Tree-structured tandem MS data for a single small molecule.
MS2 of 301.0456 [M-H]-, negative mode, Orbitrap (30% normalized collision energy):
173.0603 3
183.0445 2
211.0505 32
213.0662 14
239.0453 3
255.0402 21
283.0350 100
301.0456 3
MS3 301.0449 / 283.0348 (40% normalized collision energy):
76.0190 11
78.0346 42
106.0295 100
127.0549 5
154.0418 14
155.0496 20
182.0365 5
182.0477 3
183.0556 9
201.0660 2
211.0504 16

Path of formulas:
C14H9N2O6-, minus H2O gives C14H7N2O5-
Q: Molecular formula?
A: C14H10N2O6
Q: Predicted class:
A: Organoheterocyclic compounds / Azobenzenes
Q: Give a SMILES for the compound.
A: N(=Nc1ccc(O)c(C(=O)O)c1)c1ccc(O)c(C(=O)O)c1
Q: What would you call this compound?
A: Olsalazine
